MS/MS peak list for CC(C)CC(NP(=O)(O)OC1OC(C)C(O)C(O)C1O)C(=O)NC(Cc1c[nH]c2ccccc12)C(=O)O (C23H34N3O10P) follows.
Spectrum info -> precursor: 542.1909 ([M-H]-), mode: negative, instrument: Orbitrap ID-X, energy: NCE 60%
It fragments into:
78.9586 <100%> O3P-
95.9852 <7%> H3NO3P-
96.9692 <4%> H2O4P-
116.0501 <3%> C8H6N-
164.0479 <2%> C5H11NO3P-
192.0425 <5%> C6H11NO4P-
